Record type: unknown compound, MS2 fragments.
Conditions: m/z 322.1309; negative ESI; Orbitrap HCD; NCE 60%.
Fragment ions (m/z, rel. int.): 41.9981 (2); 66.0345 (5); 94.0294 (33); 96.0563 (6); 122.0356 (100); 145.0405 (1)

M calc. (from [M-H]-): 322.1309 + 1.0073 = 323.1382 Da
Candidates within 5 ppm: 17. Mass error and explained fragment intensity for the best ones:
C17H17N5O2 -0.1 ppm, 100%
C9H21N7O4S +1.9 ppm, 100%
C14H18FN5O3 -3.7 ppm, 100%
Tied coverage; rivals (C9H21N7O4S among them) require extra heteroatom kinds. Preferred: C17H17N5O2, -0.1 ppm, RDBE 12.
Fragment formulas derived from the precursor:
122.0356 C5H4N3O-, loss of C12H12N2O
96.0563 C4H6N3-, loss of C13H10N2O2
94.0294 C5H4NO-, loss of C12H12N4O
66.0345 C4H4N-, loss of C13H12N4O2
Rough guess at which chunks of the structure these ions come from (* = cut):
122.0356 *C(=O)Nc1[nH]ncc1C
96.0563 *Nc1[nH]ncc1C
94.0294 *n1ccccc1=O
The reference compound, Cc1cn[nH]c1NC(=O)Nc1ccc(Cn2ccccc2=O)cc1, has the formula C17H17N5O2.
